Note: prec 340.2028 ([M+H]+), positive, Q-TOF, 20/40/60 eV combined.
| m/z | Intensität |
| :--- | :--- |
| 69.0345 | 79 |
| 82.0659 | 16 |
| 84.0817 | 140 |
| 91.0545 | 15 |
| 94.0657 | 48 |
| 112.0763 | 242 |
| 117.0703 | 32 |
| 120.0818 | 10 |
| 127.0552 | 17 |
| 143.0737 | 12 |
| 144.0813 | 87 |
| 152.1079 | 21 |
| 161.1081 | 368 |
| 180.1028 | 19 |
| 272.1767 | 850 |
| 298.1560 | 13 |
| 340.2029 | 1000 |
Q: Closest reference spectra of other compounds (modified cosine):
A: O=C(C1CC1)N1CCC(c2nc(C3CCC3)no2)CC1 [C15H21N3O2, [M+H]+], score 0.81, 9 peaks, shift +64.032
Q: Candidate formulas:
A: C13H25N9S (+0.5 ppm), C20H25N3O2 (+2.5 ppm), C17H29N3O2S (-7.4 ppm), C15H23F2N7 (-8.2 ppm), C13H30FN5S2 (+8.4 ppm); 29 CHNOPSFCl formulas within 10 ppm
Q: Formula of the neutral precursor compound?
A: C20H25N3O2
Q: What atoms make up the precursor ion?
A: C20H26N3O2+
Q: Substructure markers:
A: 84.0817 = tetrahydropyridinium (piperidine type)
Q: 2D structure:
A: O=C(C1CC1)N1CCC(c2nc(CCCc3ccccc3)no2)CC1
